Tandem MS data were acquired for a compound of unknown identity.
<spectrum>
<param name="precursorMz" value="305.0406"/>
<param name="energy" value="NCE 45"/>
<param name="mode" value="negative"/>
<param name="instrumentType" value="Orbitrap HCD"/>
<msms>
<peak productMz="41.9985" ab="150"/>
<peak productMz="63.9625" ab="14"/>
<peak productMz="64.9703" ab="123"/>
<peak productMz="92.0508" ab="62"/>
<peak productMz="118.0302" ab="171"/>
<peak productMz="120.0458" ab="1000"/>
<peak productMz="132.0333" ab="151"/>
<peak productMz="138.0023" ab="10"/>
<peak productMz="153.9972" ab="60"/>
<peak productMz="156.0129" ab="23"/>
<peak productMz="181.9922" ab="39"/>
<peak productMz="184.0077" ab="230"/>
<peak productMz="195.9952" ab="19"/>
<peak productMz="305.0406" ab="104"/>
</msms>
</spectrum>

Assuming [M-H]-, what neutral mass results? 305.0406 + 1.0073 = 306.0479 Da.
Elemental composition C14H11FN2O3S (+1.4 ppm, RDBE 10), picked from 40 formulas within 5 ppm.
Main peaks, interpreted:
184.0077 C7H6NO3S-, loss of C7H4FN
181.9922 C7H4NO3S-, loss of C7H6FN
153.9972 C6H4NO2S-, loss of C8H6FNO
132.0333 C7H4N2O-, loss of C7H6FO2S
120.0458 C7H6NO-, loss of C7H4FNO2S
118.0302 C7H4NO-, loss of C7H6FNO2S
92.0508 C6H6N-, loss of C8H4FNO3S
64.9703 HO2S-, loss of C14H9FN2O
41.9985 CNO-, loss of C13H10FNO2S; cyanate
Observed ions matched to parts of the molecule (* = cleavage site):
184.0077 *C(=O)Nc1ccccc1S(*)(=O)=O
181.9922 *C(=O)Nc1ccccc1S(*)(=O)=O
153.9972 *Nc1ccccc1S(*)(=O)=O
120.0458 *C(=O)Nc1ccccc1*
The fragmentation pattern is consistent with O=C1Nc2ccccc2S(=O)(=O)N1Cc1ccc(F)cc1, formula C14H11FN2O3S.
